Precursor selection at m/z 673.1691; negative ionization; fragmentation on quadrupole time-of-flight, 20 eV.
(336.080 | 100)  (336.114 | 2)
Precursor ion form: [2M-H]-
What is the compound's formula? C18H15N3O2S
